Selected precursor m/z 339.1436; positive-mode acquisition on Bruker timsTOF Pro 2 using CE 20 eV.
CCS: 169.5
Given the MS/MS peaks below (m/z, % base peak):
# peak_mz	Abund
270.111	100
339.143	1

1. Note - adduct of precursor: [M+H]+
2. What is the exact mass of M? 338.1354
3. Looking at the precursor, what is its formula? C16H18F3N4O+
4. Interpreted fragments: 270.111 C14H15F3NO+
5. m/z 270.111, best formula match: C14H15F3NO+
6. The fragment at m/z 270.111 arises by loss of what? C2H3N3
7. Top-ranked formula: C16H17F3N4O
8. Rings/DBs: 9
9. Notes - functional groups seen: amide; benzene ring; pyrrolidine; trifluoromethyl
10. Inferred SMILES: n1(CC2CCCN2C(=O)Cc2ccccc2C(F)(F)F)ccnn1
